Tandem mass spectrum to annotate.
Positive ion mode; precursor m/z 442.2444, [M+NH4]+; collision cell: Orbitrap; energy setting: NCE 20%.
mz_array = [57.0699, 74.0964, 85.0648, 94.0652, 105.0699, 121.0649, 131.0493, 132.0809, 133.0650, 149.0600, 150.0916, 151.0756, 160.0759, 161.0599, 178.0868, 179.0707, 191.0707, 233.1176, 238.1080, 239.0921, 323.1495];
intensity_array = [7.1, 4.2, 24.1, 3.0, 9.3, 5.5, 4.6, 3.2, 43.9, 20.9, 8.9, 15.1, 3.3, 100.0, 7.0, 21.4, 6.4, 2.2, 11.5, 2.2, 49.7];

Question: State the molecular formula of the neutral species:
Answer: C22H32O8
Question: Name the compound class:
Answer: Monoterpenoids
Question: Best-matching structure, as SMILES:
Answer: CC(=O)OC1CC2C(COC(=O)CC(C)C)=COC(OC(=O)CC(C)C)C2C12CO2
Question: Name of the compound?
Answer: Didrovaltrate
